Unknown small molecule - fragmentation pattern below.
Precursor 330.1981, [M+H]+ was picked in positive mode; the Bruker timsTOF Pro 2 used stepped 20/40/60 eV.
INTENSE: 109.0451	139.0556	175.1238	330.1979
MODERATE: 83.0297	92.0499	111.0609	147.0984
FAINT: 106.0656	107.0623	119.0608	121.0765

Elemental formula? C19H24FN3O. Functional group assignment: methoxy; secondary amine; tertiary amine; benzene ring; pyridine; piperidine; aryl fluoride. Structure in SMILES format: COc1ccc(F)cc1CNC1CCN(Cc2ccncc2)CC1.
